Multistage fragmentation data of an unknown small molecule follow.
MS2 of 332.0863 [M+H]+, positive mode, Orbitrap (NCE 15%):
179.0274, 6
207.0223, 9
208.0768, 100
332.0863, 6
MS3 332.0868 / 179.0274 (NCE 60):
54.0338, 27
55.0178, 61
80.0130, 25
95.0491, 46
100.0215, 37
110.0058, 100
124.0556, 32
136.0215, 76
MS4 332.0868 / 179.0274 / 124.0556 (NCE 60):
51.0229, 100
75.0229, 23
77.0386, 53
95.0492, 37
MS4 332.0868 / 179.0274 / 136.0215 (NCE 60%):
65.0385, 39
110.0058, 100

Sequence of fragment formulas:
C16H15FN3O2S+, minus C8H8FNO gives C8H7N2OS+, minus CHNO gives C7H6NS+
formula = C16H14FN3O2S
smiles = CN(C(=O)CCc1nc(-c2cccs2)no1)c1ccccc1F
